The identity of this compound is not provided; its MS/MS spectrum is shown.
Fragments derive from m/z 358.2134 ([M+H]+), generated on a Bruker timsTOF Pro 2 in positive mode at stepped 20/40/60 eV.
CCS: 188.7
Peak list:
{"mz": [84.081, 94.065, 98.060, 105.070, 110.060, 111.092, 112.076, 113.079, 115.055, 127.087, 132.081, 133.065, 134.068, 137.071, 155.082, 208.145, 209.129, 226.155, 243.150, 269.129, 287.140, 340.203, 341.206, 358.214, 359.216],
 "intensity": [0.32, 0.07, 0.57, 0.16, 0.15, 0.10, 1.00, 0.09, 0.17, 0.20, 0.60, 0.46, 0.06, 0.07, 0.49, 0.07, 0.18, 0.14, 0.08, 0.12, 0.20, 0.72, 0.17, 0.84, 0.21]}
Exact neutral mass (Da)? 357.2052. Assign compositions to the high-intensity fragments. 340.203 C20H26N3O2+; 287.140 C16H19N2O3+; 155.082 C7H11N2O2+; 133.065 C9H9O+; 132.081 C9H10N+; 112.076 C6H10NO+; 98.060 C5H8NO+; 84.081 C5H10N+. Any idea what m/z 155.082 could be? C7H11N2O2+. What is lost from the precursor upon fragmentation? H2O (water) to 340.203, C4H9N (pyrrolidine) to 287.140. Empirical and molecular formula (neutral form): C20H27N3O3. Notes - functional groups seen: amide, alcohol, urea, benzene ring, piperidine, pyrrolidine. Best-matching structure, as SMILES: O=C(NC1c2ccccc2CC1O)C1CCN(C(=O)N2CCCC2)CC1.
